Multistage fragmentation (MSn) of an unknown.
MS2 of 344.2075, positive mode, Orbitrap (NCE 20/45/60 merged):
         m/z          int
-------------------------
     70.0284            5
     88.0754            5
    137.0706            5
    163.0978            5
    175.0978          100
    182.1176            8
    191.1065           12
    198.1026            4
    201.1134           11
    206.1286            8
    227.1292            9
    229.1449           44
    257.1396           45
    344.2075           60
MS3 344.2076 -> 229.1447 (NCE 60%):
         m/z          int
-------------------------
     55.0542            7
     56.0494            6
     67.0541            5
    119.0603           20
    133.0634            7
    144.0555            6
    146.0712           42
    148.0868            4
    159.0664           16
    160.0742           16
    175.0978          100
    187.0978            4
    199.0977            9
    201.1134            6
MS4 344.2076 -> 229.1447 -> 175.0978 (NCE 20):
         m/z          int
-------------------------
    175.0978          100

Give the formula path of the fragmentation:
C18H26N5O2+ -(C5H9NO2)-> C13H17N4+ -(C4H6)-> C9H11N4+
1. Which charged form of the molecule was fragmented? [M+H]+
2. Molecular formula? C18H25N5O2
3. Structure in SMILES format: CCc1c[nH]c2ncnc(N3CCC(C(=O)N4CCOCC4)CC3)c12
